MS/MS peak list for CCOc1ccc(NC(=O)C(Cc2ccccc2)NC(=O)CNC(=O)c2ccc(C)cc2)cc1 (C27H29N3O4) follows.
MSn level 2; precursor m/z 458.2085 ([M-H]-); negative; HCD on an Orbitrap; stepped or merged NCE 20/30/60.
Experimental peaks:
[458.206, 32] "C27H28N3O4-"|[321.122, 4] "C19H17N2O3-"|[283.143, 15] "C17H19N2O2-"|[266.117, 55] "C17H16NO2-"|[237.078, 41] "C15H11NO2-"|[191.081, 100] "C10H11N2O2-"|[186.055, 3] "C11H8NO2-"|[174.055, 8] "C10H8NO2-"|[173.071, 4] "C10H9N2O-"|[162.043, 3]|[134.060, 8] "C8H8NO-"|[134.024, 57] "C7H4NO2-"|[130.065, 4] "C9H8N-"|[107.037, 16] "C6H5NO-"|[99.019, 3] "C3H3N2O2-"|[41.998, 16] "CNO-"
